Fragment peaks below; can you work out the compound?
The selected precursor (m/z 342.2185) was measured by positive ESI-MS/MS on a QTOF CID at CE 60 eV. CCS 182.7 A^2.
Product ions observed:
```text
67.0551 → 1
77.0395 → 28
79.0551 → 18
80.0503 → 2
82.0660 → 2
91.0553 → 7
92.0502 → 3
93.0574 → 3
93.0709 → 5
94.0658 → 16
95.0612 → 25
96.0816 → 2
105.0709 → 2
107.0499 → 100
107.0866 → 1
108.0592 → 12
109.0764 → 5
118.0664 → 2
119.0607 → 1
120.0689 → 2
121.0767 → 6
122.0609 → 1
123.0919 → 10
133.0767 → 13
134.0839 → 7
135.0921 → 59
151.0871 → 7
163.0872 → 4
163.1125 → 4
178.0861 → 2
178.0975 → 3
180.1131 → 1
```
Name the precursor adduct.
[M+H]+
Calculate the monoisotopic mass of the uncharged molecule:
341.2103
What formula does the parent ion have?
C20H28N3O2+
Annotated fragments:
135.0921 C8H11N2+, 133.0767 C8H9N2+, 108.0592 C7H8O+, 107.0499 C7H7O+, 95.0612 C5H7N2+, 94.0658 C6H8N+, 79.0551 C6H7+, 77.0395 C6H5+
State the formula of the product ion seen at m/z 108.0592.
C7H8O+
Which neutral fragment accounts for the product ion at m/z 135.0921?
C12H17NO2
Are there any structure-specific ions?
91.0553 = benzyl/tropylium; 77.0395 = phenyl
From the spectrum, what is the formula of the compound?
C20H27N3O2
Compute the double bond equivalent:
9
Functional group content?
amide; benzene ring; imidazole
Inferred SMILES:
C(=O)(NCc1cccc(OCC(C)C)c1)C1CCc2cnc(C)n2C1
